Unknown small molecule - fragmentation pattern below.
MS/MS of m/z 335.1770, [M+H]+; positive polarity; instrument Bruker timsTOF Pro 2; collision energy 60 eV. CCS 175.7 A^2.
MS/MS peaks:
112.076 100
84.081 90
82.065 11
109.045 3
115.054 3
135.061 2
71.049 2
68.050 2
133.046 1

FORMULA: C18H23FN2O3
SMILES: CC1C(c2cccc(F)c2)OCCN1C(=O)C1CCCC(=O)N1C
